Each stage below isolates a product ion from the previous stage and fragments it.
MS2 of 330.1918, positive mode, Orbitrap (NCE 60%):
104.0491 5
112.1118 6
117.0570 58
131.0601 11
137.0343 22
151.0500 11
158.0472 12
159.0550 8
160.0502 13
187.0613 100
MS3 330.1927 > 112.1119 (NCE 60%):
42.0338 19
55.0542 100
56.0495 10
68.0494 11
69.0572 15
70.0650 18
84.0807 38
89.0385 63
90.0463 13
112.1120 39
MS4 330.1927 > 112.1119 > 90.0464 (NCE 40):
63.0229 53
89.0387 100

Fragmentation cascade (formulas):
C17H24N5O2+ -(C10H10N4O2)-> C7H14N+ -(H8N)-> C7H6+
Q: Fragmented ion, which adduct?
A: [M+H]+
Q: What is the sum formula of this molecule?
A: C17H23N5O2
Q: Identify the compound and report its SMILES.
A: C(OC)C1(C)CCN(C(=O)Nc2ccc(-n3cccn3)nc2)CC1
